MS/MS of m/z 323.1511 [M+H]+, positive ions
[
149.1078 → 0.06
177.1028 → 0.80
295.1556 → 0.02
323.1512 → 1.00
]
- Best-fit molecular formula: C18H18N4O2
- Determine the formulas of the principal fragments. 177.1028 C10H13N2O+; 149.1078 C9H13N2+
- SMILES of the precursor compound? CC(C)C(NC(=O)c1ccncc1)c1nc(-c2ccccc2)no1
- Which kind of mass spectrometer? Bruker timsTOF Pro 2
- Collision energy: 20 eV
- CCS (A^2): 191.1
